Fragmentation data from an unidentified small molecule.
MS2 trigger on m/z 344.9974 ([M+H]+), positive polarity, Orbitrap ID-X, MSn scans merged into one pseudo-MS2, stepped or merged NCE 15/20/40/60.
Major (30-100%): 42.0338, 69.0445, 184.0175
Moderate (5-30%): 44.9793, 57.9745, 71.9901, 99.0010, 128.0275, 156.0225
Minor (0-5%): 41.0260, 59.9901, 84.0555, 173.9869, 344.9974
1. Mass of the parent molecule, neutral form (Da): 343.9902
2. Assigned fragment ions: 184.0175 C6H6N3O2S+; 156.0225 C5H6N3OS+; 128.0275 C4H6N3S+; 71.9901 C2H2NS+; 57.9745 CNS+; 44.9793 CHS+; 42.0338 C2H4N+
3. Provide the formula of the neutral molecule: C12H10Cl2N4O2S
4. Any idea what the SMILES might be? Cc1n[nH]c(SCC(=O)Nc2c(Cl)cccc2Cl)nc1=O
